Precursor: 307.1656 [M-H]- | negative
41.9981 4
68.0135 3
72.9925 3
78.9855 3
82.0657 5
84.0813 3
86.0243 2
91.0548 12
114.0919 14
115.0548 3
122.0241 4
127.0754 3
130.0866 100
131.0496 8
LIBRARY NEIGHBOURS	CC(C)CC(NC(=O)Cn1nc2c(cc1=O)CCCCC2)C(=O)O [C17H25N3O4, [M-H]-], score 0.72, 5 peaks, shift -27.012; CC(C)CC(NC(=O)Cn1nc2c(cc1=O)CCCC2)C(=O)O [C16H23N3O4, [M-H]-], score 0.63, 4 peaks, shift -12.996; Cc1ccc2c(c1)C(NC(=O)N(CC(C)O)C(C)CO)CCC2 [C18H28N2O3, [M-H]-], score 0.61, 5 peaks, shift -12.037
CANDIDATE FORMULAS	C16H24N2O4 (-2.4 ppm), C16H27ClF2O (+3.3 ppm), C16H30ClFS (-3.9 ppm); 10 CHNOPSFCl formulas within 5 ppm
FORMULA	C16H24N2O4
PRECURSOR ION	C16H23N2O4-
CLASS	Hybrid peptides
NP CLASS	Amino acids and Peptides > Small peptides > Dipeptides
SMILES	CC(C)CC(NC(=O)C(O)C(N)Cc1ccccc1)C(=O)O
NAME	Bestatin
MAIN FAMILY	Streptomycetaceae
INSTRUMENT	Orbitrap ID-X
COLLISION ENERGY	NCE 60
